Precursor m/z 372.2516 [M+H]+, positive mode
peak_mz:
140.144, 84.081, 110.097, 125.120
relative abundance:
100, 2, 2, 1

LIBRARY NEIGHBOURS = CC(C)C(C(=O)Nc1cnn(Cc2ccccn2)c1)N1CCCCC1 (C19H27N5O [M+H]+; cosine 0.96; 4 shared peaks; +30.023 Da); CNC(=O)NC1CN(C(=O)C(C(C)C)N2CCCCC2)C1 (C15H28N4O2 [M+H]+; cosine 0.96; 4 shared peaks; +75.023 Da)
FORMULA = C19H29N7O
FRAGMENTS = 140.144 C9H18N+
RDBE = 9
SMILES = CC(C)C(C(=O)N1CCN(c2cncc3ncnn23)CC1)N1CCCCC1
INSTRUMENT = Bruker timsTOF Pro 2
COLLISION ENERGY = 40 eV
CCS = 192.3
